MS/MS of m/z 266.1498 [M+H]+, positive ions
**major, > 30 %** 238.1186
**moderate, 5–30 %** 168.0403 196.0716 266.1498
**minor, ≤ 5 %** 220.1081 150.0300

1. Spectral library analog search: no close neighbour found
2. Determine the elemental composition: C13H19N3O3
3. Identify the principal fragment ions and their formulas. 238.1186 C11H16N3O3+, 220.1081 C11H14N3O2+, 196.0716 C8H10N3O3+, 168.0403 C6H6N3O3+
4. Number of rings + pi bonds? 6
5. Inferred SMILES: CCOC(=O)c1[nH]nc(NC(=O)C(C)C2CC2)c1C
6. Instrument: Orbitrap ID-X
7. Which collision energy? NCE 20%
